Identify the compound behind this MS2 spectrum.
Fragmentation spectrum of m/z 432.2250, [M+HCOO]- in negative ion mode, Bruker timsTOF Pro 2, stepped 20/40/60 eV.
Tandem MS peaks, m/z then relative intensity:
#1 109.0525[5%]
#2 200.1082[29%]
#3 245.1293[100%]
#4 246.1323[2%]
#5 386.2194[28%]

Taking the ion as [M+HCOO]-, the neutral mass is 432.2250 - 44.9982 = 387.2268 Da.
formula_candidates=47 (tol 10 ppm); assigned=C20H29N5O3; error=-0.6 ppm; rdbe=9
What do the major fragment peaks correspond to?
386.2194 C20H28N5O3-, loss of formic acid from the adduct (CH2O2)
245.1293 C14H17N2O2-, loss of C7H13N3O3
200.1082 C13H14NO-, loss of C8H16N4O4
109.0525 C4H5N4-, loss of C17H25NO5
Solution: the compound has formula C20H29N5O3 and SMILES C1CC(CO)C(NC(=O)Nc2ccn(CCOC)n2)CN1Cc1ccccc1.
Remember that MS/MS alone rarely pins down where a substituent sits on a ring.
